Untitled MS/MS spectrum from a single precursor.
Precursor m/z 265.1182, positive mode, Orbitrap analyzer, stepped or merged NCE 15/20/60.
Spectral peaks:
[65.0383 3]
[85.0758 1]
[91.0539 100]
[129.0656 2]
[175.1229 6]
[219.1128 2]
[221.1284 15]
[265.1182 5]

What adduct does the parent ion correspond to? [M+H]+. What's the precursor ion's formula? C13H17N2O4+. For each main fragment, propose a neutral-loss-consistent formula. 221.1284 C12H17N2O2+, 175.1229 C11H15N2+, 91.0539 C7H7+. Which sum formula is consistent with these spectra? C13H16N2O4. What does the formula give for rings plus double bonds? 7. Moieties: carboxylic acid; secondary amine; carbamate; benzene ring; piperazine. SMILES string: O=C(O)C1CN(C(=O)OCc2ccccc2)CCN1.
